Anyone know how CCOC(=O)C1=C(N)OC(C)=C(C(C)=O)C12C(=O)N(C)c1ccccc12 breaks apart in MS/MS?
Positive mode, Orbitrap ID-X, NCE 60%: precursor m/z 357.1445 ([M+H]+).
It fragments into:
43.0178:15 167.0729:15 168.0807:52 182.0963:66 184.0756:15 192.0806:13 195.0677:11 196.0755:29 210.0913:98 223.0626:12 224.0705:24 238.0860:85 242.0810:15 248.0704:12 266.0808:100 284.0917:11
